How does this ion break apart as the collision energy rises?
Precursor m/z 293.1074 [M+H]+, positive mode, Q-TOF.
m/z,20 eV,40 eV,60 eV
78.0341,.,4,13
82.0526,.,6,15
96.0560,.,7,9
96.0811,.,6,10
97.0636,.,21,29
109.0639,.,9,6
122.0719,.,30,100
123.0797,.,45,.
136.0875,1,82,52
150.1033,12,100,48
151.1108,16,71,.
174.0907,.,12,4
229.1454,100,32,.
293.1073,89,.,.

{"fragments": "150.1033 C8H12N3+, 136.0875 C7H10N3+, 122.0719 C6H8N3+, 78.0341 C5H4N+", "formula": "C13H16N4O2S", "smiles": "O=S(=O)(Cc1nnc2n1CCCCC2)c1ccccn1"}
